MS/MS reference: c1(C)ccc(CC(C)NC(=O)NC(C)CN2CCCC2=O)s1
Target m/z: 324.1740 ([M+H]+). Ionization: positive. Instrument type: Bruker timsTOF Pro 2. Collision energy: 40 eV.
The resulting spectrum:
69.0335 (4, C4H5O+), 98.0966 (5, C6H12N+), 111.0262 (6, C6H7S+), 126.0917 (100, C7H12NO+), 139.0585 (19, C8H11S+), 143.1184 (6, C7H15N2O+), 169.0981 (7, C8H13N2O2+)
CCS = 174.3
